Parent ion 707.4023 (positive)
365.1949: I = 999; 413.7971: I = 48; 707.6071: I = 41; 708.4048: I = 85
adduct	[2M+Na]+
formula	C19H26N4O2
fragments	365.1949 C19H26N4NaO2+
rdbe	9
instrument	Bruker timsTOF Pro 2
collision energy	20 eV
ccs	264.5
